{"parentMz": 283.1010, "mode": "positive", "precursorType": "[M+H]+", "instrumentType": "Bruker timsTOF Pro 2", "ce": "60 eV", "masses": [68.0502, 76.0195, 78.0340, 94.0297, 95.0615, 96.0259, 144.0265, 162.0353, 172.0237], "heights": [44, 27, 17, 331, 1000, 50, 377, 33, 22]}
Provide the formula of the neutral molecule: C12H12F2N4O2
Structural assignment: Cc1cn[nH]c1CNC(=O)c1ccc(OC(F)F)cn1
